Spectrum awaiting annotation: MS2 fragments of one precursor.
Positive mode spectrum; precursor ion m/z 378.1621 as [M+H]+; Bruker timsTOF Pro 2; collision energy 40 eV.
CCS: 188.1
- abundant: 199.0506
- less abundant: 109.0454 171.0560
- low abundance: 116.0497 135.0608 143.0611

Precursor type [M+H]+; M(neutral) = 378.1621 - 1.0073 = 377.1548 Da.
Of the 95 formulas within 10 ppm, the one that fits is C22H20FN3O2 (+2.3 ppm, RDBE 14).
Annotated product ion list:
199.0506 C11H7N2O2+, loss of C11H14FN
109.0454 C7H6F+, loss of C15H15N3O2; fluorobenzyl
Which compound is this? 2-(3-{2-[(3-fluorophenyl)methyl]pyrrolidine-1-carbonyl}phenoxy)pyrazine, C22H20FN3O2, SMILES O=C(c1cccc(Oc2cnccn2)c1)N1CCCC1Cc1cccc(F)c1.
